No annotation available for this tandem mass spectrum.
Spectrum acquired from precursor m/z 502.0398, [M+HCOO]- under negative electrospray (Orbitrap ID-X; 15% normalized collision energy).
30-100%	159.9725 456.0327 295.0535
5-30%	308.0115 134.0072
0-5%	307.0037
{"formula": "C22H17Cl2N3O2S", "smiles": "Cc1cc(OCc2nc3ccccc3s2)ccc1NC(=O)Nc1ccc(Cl)c(Cl)c1", "name": "diflapolin"}
